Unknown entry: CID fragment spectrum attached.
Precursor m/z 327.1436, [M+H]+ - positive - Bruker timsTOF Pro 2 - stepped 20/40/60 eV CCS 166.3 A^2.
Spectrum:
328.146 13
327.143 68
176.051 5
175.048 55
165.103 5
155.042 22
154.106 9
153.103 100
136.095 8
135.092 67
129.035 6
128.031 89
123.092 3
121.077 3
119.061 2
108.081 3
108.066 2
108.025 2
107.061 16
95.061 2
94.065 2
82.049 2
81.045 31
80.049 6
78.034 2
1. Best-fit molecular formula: C15H17F3N4O
2. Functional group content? pyridine; pyrazole; trifluoromethyl
3. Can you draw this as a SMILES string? c1cc(C2OCCCC2CNc2ncccc2C(F)(F)F)[nH]n1
